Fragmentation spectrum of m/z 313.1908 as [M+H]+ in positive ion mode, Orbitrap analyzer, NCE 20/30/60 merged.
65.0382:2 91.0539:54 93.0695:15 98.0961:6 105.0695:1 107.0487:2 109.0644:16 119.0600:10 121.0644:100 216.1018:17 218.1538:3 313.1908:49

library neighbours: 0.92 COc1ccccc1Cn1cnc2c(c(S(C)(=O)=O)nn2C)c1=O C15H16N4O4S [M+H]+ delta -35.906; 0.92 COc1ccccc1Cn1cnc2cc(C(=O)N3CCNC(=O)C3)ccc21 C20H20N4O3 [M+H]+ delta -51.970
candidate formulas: C19H24N2O2 (-0.8 ppm), C11H26ClFN6O (-1.7 ppm), C12H24N8S (-3.0 ppm), C14H27F3N2S (-3.8 ppm), C12H21FN8O (+4.1 ppm); 13 CHNOPSFCl formulas within 5 ppm
formula: C19H24N2O2
precursor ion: C19H25N2O2+
diagnostic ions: 91.0539 = benzyl/tropylium
rdbe: 9
smiles: COc1ccccc1CN1CCCC(COc2ccncc2)C1
